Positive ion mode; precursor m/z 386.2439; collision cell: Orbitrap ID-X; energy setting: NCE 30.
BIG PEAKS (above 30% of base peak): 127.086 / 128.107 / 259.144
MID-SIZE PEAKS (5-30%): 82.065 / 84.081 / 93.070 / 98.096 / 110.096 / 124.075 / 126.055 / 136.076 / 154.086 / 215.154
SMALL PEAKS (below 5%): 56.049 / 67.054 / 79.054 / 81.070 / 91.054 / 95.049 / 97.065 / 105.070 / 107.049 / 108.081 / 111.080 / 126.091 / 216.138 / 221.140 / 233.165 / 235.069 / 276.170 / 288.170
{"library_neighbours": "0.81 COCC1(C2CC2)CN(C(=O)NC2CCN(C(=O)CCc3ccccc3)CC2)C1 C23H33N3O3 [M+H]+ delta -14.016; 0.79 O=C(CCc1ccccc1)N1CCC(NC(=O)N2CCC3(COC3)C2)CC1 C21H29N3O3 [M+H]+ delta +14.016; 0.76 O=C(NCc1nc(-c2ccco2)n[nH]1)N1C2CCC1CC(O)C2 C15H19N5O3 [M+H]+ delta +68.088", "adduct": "[M+H]+", "formula": "C22H31N3O3", "diagnostic_ions": "84.081 = tetrahydropyridinium (piperidine type)", "rdbe": "9", "groups": "amide; urea; benzene ring; piperidine", "smiles": "O=C(CCc1ccccc1)N1CCC(NC(=O)N2CCC3(CCO3)CC2)CC1"}
